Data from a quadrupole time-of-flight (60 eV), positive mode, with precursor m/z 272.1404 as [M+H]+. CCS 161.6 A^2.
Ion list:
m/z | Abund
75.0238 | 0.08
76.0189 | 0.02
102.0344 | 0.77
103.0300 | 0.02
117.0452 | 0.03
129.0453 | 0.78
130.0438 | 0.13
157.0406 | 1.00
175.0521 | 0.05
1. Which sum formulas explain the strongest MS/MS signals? 175.0521 C9H7N2O2+, 157.0406 C9H5N2O+, 129.0453 C8H5N2+, 102.0344 C7H4N+
2. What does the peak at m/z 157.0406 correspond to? C9H5N2O+
3. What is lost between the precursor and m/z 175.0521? C6H11N
4. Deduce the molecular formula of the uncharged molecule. C15H17N3O2
5. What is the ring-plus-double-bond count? 9
6. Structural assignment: O=C(c1cccc2[nH]c(CO)nc12)N1CC2CCC1C2
